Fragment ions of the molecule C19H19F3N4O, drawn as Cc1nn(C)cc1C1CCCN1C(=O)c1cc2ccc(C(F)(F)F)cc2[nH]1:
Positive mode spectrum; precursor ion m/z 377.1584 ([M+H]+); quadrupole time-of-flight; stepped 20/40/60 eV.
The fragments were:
Small:
164.0315
Medium:
70.0656 97.0767 149.1080 157.0266 166.1346 184.0378 192.0263 261.0845 281.0903 357.1531
Large:
212.0328 377.1590
CCS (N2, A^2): 196.8
